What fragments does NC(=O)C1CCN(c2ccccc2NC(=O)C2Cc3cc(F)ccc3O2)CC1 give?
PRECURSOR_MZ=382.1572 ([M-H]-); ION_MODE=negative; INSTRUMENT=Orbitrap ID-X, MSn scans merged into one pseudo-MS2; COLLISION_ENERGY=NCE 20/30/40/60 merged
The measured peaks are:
{"mz": [41.998,80.051,98.061,107.061,115.019,117.046,135.025,137.041,163.020,200.119,218.130,382.157],
 "intensity": [68,18,9,32,7,8,27,68,8,16,100,61],
 "annotation": ["CNO-","C5H6N-","C5H8NO-","C6H7N2-","C8H3O-","C7H5N2-","C8H4FO-","C8H6FO-","C9H4FO2-","C12H14N3-","C12H16N3O-","C21H21FN3O3-"]}
